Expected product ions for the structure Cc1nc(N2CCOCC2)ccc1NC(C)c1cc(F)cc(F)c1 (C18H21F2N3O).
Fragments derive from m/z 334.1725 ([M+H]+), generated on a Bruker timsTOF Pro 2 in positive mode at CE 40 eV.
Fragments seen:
MAJOR (30-100%): [193.1217]
MODERATE (5-30%): [135.0801 / 147.0806 / 148.0876 / 149.0952 / 192.1137 / 334.1740]
MINOR (0-5%): [122.0784 / 136.0887 / 162.1031 / 163.1109 / 166.1108 / 276.1313 / 288.1316]
